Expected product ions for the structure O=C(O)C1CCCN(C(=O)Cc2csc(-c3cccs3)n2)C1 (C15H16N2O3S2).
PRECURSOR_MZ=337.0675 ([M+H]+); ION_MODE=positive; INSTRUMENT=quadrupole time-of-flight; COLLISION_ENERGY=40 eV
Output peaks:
{"ms2": [[70.995, 5], [84.081, 23, "C5H10N+"], [110.006, 4, "C5H4NS+"], [112.076, 24, "C6H10NO+"], [130.087, 17, "C6H12NO2+"], [152.983, 2], [179.994, 100, "C8H6NS2+"], [181.990, 10], [207.989, 14, "C9H6NOS2+"], [225.999, 2]]}
Ion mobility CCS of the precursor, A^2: 174.9
